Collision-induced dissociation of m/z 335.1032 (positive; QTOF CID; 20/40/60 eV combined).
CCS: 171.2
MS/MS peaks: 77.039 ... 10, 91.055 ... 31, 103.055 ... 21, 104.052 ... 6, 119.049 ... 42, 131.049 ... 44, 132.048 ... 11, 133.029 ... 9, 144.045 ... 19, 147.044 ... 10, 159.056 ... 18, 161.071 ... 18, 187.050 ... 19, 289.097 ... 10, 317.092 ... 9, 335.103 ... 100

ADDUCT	[M+H]+
FORMULA	C19H14N2O4
GROUPS	lactone, amide, benzene ring
SMILES	O=C1OC(C(=O)Nc2cccc(-c3ncco3)c2)Cc2ccccc21
